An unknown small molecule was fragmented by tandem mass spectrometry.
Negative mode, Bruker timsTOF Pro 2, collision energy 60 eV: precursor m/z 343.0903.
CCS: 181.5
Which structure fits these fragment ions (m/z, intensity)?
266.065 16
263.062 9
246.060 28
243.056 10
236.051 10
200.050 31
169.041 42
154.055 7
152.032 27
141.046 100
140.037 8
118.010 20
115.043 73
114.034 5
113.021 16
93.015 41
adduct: [M-H]-
neutral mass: 344.0972
precursor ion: C18H13F2N2O3-
fragments: 169.041 C10H5N2O-, 141.046 C9H5N2-, 93.015 C6H2F-
formula: C18H14F2N2O3
rdbe: 12
groups: ester, amide, methoxy, benzene ring, indole, aryl fluoride
smiles: COC(=O)C(NC(=O)c1cccc2[nH]ccc12)c1cc(F)ccc1F
